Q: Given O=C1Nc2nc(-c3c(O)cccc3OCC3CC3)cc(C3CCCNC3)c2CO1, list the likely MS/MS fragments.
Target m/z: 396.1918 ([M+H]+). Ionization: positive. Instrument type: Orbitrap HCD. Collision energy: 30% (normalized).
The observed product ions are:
55.054;84 C4H7+
269.129;8 C16H17N2O2+
281.129;11 C17H17N2O2+
298.155;55 C17H20N3O2+
310.155;28 C18H20N3O2+
323.176;8 C20H23N2O2+
324.134;100 C18H18N3O3+
342.145;30 C18H20N3O4+
352.202;48 C21H26N3O2+
354.145;7 C19H20N3O4+
378.181;7 C22H24N3O3+
396.192;28 C22H26N3O4+
